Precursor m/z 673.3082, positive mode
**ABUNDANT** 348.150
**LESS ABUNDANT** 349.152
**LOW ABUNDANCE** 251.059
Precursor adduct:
[2M+Na]+
What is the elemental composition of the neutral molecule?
C19H20FN3O
Proposed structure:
C=CCN(CC=C)C(=O)NC(c1ccc(F)cc1)c1ccccn1
Which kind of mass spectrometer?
Bruker timsTOF Pro 2
Which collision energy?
stepped 20/40/60 eV
CCS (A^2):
256.5
